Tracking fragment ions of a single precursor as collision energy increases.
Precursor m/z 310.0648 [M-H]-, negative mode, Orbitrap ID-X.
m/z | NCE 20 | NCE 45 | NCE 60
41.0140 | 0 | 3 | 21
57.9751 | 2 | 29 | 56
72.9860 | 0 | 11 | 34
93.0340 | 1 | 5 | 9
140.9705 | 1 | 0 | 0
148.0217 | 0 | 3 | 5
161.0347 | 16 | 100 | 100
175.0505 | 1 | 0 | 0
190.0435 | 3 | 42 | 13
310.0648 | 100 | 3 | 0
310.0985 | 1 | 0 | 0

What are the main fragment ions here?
190.0435 C9H8N3S-
Formula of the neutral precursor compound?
C16H13N3O2S
Give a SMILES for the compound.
O=C(Nc1nnc(Cc2ccccc2)s1)c1ccccc1O
